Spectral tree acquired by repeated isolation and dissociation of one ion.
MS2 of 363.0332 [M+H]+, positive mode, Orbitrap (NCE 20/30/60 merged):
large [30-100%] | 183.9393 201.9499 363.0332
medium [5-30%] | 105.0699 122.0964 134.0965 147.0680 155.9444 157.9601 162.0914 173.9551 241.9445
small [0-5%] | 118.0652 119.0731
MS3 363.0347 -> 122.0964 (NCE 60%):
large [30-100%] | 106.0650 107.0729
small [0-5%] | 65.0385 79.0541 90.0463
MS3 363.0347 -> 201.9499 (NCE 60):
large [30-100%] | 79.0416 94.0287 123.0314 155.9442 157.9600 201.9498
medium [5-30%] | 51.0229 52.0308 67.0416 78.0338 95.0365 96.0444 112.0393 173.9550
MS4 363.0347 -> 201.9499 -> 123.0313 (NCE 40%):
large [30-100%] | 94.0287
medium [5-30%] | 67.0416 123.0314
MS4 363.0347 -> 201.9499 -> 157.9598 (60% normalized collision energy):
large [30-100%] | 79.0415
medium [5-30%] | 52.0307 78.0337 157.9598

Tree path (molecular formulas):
C16H16BrN2O3+ -(C8H4BrNO3)-> C8H12N+
C16H16BrN2O3+ -(C10H11NO)-> C6H5BrNO2+ -(Br)-> C6H5NO2+
C16H16BrN2O3+ -(C10H11NO)-> C6H5BrNO2+ -(CO2)-> C5H5BrN+
Formula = C16H15BrN2O3
Smiles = c1(C(=O)OCC(=O)N(C)c2cccc(C)c2)cncc(Br)c1
